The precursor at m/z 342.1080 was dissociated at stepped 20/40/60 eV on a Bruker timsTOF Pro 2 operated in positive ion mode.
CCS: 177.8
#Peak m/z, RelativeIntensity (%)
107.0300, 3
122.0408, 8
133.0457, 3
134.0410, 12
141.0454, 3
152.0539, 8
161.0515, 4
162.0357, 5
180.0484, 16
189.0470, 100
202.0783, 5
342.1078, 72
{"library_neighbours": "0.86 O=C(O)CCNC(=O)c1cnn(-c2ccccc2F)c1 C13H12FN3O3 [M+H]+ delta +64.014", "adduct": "[M+H]+", "neutral_mass": "341.0998", "candidate_formulas": "C23H13F2N (-2.6 ppm), C18H16FN3OS (+2.7 ppm), C8H17F2N9S2 (-2.7 ppm), C15H12FN7O2 (-8.6 ppm), C12H21FNO7P (-9.5 ppm); 76 CHNOPSFCl formulas within 10 ppm", "formula": "C18H16FN3OS", "fragments": "202.0783 C11H9FN3+, 180.0484 C9H10NOS+, 161.0515 C9H6FN2+", "smiles": "CSc1cccc(N(C)C(=O)c2cnn(-c3ccccc3F)c2)c1"}
